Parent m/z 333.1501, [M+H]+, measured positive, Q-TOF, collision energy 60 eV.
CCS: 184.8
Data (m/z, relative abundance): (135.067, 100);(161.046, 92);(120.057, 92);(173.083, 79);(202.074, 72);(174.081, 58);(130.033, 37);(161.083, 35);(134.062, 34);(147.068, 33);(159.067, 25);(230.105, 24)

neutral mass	332.1419
precursor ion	C15H21N6OS+
fragments	173.083 C9H9N4+, 135.067 C6H7N4+, 120.057 C6H6N3+
formula	C15H20N6OS
rdbe	9
groups	aniline nitrogen; urea; thioether; pyrrolidine; imidazole
smiles	O=C(N1CCSCC1)N1CCC(Nc2ccc3nccn3n2)C1
